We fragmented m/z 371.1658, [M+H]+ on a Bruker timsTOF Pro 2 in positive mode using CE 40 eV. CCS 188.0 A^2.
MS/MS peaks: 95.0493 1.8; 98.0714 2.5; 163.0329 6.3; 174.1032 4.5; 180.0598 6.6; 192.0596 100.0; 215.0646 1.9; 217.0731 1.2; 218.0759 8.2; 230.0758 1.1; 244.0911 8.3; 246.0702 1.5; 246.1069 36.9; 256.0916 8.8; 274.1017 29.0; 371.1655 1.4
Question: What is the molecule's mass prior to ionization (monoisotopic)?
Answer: 370.1576
Question: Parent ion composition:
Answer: C18H23N6OS+
Question: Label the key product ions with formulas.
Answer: 274.1017 C14H16N3OS+, 256.0916 C14H14N3S+, 246.1069 C13H16N3S+, 244.0911 C13H14N3S+, 192.0596 C9H10N3S+
Question: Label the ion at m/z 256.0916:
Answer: C14H14N3S+
Question: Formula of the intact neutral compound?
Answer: C18H22N6OS
Question: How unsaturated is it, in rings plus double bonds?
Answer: 11
Question: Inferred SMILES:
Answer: Cc1sc2ncnc(N3CCC(C(=O)Nc4ccn(C)n4)CC3)c2c1C
